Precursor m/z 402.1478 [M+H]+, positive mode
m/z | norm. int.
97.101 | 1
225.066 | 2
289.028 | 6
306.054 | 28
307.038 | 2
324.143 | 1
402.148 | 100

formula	C20H23N3O4S
fragments	306.054 C13H12N3O4S+, 289.028 C13H9N2O4S+
smiles	CN1C(=O)c2cc(S(=O)(=O)NC3CCCCCC3)ccc2Oc2cccnc21
instrument	Orbitrap ID-X
collision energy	NCE 20
